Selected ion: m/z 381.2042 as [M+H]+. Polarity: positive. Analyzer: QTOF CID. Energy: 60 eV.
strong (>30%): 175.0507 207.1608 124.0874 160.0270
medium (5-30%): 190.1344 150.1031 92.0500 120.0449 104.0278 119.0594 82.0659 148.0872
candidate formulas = C17H30F6S (-0.8 ppm), C18H29N4O3P (-2.1 ppm), C20H24N6O2 (+2.2 ppm), C14H28F4N2O5 (+9.2 ppm); 62 CHNOPSFCl formulas within 10 ppm
formula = C20H24N6O2
smiles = COc1cccc2c(C(=O)N3CCC(c4nnc5n4CCCC5)CC3)n[nH]c12
